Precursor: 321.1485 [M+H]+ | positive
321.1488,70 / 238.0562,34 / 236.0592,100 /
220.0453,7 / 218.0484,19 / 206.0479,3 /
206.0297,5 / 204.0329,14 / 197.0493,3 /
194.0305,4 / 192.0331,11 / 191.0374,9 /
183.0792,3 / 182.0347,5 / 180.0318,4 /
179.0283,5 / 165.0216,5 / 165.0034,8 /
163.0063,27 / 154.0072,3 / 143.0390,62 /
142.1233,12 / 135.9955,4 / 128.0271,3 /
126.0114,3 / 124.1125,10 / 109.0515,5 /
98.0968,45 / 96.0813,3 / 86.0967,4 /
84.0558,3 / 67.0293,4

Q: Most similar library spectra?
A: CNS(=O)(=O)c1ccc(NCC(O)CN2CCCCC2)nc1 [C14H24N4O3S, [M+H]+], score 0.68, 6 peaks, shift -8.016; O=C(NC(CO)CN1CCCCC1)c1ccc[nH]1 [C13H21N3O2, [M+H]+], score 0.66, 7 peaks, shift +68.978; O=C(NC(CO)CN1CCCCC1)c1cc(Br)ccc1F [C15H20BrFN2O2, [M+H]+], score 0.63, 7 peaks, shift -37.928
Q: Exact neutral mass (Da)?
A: 320.1404
Q: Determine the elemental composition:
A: C16H21ClN4O
Q: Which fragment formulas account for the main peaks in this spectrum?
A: 236.0592 C11H11ClN3O+; 218.0484 C11H9ClN3+; 204.0329 C10H7ClN3+; 163.0063 C8H4ClN2+; 98.0968 C6H12N+
Q: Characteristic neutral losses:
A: C5H11N (piperidine) to 236.0592
Q: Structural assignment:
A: OCC(CN1CCCCC1)Nc1cnc2cc(Cl)ccc2n1
Q: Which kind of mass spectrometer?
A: Bruker timsTOF Pro 2
Q: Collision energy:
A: stepped 20/40/60 eV
Q: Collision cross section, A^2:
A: 175.7
